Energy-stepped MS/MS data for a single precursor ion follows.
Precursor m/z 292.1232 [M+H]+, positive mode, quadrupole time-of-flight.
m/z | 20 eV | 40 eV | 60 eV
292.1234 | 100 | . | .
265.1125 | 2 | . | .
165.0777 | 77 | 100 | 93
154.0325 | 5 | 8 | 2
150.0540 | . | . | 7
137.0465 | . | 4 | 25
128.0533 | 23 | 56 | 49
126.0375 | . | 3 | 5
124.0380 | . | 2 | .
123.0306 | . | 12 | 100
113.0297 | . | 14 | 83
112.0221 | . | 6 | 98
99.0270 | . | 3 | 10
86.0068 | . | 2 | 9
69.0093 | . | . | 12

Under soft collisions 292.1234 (C13H18N5OS+) leads; under hard collisions 123.0306 (C4H3N4O+) leads.
Question: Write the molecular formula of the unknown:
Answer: C13H17N5OS
Question: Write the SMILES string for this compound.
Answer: CC(C)c1ncsc1C(=O)Nc1nnc2n1CCCC2
Question: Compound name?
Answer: 4-(propan-2-yl)-N-{5H,6H,7H,8H-[1,2,4]triazolo[4,3-a]pyridin-3-yl}-1,3-thiazole-5-carboxamide
